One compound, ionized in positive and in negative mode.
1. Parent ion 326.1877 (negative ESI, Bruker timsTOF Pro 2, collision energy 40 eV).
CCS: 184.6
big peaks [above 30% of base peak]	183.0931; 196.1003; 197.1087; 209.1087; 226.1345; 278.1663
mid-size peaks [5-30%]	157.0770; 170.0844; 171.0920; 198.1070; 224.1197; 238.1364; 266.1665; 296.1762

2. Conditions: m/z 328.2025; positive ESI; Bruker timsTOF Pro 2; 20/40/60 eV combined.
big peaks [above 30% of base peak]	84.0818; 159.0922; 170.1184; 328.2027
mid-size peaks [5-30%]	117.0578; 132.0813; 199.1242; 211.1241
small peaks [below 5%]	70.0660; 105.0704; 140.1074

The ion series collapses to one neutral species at 327.1950 from 326.1877 as [M-H]-; 327.1952 from 328.2025 as [M+H]+.
1. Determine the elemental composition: C19H25N3O2
2. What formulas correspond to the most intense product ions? from the [M-H]- precursor, 226.1345 C14H16N3-, 209.1087 C14H13N2-, 197.1087 C13H13N2-, 196.1003 C13H12N2-, 183.0931 C12H11N2-
3. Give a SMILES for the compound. Cc1[nH]c(C2CCCN2CC2(CO)COC2)nc1-c1ccccc1
